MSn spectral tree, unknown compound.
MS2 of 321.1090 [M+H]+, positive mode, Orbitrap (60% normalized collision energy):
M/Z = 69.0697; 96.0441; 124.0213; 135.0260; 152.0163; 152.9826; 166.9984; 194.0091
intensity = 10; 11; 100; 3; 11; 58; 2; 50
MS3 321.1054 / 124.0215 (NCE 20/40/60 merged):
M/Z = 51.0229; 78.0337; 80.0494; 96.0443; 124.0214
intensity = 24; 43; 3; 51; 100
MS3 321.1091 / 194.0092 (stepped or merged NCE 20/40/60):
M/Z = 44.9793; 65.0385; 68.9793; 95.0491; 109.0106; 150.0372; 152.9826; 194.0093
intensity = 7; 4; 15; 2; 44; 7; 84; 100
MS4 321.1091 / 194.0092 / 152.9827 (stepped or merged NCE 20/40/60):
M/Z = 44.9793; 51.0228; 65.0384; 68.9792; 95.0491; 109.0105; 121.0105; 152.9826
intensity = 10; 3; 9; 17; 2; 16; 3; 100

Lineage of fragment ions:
C16H21N2OS2+, minus C10H15NOS gives C6H6NS+
C16H21N2OS2+, minus C7H13NO gives C9H8NS2+, minus C2H3N gives C7H5S2+
FORMULA	C16H20N2OS2
SMILES	Cc1nc(-c2cccs2)c(CCC(=O)NC2CCCC2)s1
